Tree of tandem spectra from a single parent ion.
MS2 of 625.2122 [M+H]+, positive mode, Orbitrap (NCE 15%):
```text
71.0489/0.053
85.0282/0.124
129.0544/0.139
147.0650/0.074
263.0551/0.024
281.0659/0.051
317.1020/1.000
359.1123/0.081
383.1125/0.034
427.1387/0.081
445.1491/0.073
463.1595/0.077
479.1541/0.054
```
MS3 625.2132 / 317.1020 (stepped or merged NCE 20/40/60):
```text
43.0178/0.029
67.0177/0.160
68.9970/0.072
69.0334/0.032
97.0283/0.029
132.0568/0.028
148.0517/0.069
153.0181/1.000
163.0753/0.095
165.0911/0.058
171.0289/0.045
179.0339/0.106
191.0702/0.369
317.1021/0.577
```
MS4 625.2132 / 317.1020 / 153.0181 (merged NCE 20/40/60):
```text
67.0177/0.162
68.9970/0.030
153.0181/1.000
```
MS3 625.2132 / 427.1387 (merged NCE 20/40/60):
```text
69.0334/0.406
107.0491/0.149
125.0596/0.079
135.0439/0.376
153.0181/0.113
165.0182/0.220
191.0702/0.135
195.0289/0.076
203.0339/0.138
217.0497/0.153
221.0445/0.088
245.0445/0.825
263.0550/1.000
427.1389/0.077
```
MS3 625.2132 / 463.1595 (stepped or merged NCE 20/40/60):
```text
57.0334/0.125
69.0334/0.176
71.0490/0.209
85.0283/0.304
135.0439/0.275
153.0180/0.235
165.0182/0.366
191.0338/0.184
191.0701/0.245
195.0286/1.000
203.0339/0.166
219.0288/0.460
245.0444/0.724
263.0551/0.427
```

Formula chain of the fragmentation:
C29H37O15+, minus C12H20O9 gives C17H17O6+, minus C10H12O2 gives C7H5O4+
C29H37O15+, minus C6H14O7 gives C23H23O8+
C29H37O15+, minus C6H10O5 gives C23H27O10+
Based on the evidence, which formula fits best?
C29H36O15
Identify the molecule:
Methyl hesperidin
What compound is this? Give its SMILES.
COc1ccc(C2CC(=O)c3c(O)cc(OC4OC(COC5OC(C)C(O)C(O)C5O)C(O)C(O)C4O)cc3O2)cc1OC
